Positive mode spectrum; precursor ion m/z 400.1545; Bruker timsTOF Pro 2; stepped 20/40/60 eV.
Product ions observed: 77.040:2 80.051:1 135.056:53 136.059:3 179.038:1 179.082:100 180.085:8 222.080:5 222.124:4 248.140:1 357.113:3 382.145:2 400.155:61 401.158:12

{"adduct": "[M+H]+", "formula": "C20H22ClN5O2", "smiles": "CC1Cc2c(C(=O)N3CCN(c4ccc(C#N)cc4Cl)CC3)n[nH]c2C(C)O1"}
